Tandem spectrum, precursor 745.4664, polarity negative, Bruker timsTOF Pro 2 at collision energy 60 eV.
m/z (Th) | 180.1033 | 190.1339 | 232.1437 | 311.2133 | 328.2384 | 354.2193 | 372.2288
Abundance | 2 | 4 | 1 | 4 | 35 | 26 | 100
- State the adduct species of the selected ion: [2M-H]-
- Molecular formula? C21H31N3O3
- Fragment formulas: 372.2288 C21H30N3O3-, 354.2193 C21H28N3O2-, 328.2384 C20H30N3O-, 311.2133 C20H27N2O-, 190.1339 C11H16N3-
- Can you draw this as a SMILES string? CC(C)(C)c1ncc2c(n1)CCN(C(=O)CC1(CC(=O)O)CCCCC1)C2
